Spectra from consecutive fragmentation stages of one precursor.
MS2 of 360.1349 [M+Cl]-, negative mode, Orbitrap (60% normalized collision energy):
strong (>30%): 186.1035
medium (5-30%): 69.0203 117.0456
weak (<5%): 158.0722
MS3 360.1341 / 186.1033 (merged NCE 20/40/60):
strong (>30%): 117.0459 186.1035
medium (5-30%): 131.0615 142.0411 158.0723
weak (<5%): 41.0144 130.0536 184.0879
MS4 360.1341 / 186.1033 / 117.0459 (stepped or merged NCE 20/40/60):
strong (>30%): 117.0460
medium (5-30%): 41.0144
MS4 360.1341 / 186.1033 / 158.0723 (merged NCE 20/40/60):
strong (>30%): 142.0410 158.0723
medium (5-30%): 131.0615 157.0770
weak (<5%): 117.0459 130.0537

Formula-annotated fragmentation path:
C16H19ClN7O-, minus C5H7ClN4O gives C11H12N3-, minus C4H7N gives C7H5N2-
C16H19ClN7O-, minus C5H7ClN4O gives C11H12N3-, minus C2H4 gives C9H8N3-
What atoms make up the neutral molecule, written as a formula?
C16H19N7O
Enter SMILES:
O=C(CCCn1cnnn1)N1CCCC1c1nc2ccccc2[nH]1
